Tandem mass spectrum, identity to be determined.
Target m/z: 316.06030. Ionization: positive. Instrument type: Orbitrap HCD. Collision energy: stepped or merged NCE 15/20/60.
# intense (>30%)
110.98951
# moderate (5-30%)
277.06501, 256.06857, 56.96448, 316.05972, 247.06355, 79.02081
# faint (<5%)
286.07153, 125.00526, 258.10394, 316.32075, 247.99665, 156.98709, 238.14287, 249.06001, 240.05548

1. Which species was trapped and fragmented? [M+H]+
2. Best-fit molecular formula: C14H12F3NO2S
3. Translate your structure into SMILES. CCOc1ccc(C(F)(F)F)cc1NC(=O)c1cccs1
